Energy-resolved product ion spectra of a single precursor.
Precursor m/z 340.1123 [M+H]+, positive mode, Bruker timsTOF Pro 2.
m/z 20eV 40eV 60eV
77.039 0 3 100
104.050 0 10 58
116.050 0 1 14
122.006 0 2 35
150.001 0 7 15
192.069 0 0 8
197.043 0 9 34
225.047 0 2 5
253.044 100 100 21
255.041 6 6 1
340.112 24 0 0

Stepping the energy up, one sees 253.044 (C14H9N2OS+) lose its lead to 77.039 (C6H5+).
FORMULA: C18H17N3O2S
SMILES: O=C(c1cn(-c2ccccc2)nc1-c1cccs1)N1CCOCC1
